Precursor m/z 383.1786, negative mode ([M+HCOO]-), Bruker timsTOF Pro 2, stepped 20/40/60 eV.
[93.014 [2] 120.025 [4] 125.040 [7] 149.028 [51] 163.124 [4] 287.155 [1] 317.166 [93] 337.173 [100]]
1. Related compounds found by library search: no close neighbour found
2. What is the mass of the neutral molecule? 338.1806
3. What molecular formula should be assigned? C18H24F2N2O2
4. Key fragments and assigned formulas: 337.173 C18H23F2N2O2-; 317.166 C18H22FN2O2-; 149.028 C8H4FNO-
5. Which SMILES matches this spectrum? CN1CCC(C2OCCC2C(=O)NCc2ccc(F)cc2F)CC1
